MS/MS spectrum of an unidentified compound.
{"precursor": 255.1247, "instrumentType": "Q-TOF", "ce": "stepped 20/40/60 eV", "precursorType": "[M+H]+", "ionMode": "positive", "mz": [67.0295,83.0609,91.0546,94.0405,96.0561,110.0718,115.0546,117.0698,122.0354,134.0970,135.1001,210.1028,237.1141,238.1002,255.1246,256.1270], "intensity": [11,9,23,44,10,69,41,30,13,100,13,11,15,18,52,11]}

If [M+H]+ is correct, the neutral compound is 255.1247 - 1.0073 = 254.1174 Da.
Accurate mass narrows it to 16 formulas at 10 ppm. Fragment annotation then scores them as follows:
C11H15FN4O2 -1.9 ppm, 95%
C14H14N4O +2.6 ppm, 94%
C7H11FN10 +8.7 ppm, 81%
Tie-break: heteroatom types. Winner C14H14N4O (+2.6 ppm, RDBE 10); runner-up C11H15FN4O2 needs more element kinds.
Fragment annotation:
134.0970 C9H12N+, loss of C5H3N3O
117.0698 C9H9+, loss of C5H6N4O
115.0546 C9H7+, loss of C5H8N4O
94.0405 C4H4N3+, loss of C10H11NO
91.0546 C7H7+, loss of C7H8N4O
The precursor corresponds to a C14H14N4O species with structure Nc1nccnc1C(=O)NC1(c2ccccc2)CC1.
